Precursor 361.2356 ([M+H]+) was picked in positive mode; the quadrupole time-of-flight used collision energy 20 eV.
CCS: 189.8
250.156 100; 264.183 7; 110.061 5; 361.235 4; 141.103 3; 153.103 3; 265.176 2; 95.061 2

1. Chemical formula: C18H28N6O2
2. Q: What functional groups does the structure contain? tertiary amine, urea, piperidine, pyrazole
3. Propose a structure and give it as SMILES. Cc1nc(CN2CCC(CNC(=O)NCc3cnn(C)c3)CC2)oc1C
